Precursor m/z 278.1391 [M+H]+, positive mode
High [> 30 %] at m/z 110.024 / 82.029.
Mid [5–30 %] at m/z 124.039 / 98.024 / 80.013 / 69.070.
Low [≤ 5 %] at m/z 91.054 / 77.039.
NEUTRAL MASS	277.1314
FORMULA	C15H19NO4
SMILES	CC(C)CC(C(=O)O)N1C(=O)C2C3C=CC(C3)C2C1=O
INSTRUMENT	Bruker timsTOF Pro 2
COLLISION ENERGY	60 eV
CCS	158.7
